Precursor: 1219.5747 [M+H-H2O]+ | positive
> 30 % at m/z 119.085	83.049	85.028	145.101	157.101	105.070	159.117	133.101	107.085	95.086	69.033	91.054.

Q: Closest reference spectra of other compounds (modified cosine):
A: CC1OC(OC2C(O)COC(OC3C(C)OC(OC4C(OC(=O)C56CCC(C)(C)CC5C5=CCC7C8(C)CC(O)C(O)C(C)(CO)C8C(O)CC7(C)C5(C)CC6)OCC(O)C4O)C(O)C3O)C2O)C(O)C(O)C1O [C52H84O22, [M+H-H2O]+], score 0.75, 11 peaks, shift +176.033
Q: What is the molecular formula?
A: C58H92O28
Q: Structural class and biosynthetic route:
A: Terpenoids > Triterpenoids
Q: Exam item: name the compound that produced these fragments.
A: Butyroside C
Q: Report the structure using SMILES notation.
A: CC1OC(OC2C(O)COC(OC3C(C)OC(OC4C(OC(=O)C56CCC(C)(C)CC5C5=CCC7C8(C)CC(O)C(OC9OC(C(=O)O)C(O)C(O)C9O)C(C)(CO)C8C(O)CC7(C)C5(C)CC6)OCC(O)C4O)C(O)C3O)C2O)C(O)C(O)C1O
Q: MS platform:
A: Orbitrap ID-X
Q: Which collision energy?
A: NCE 60
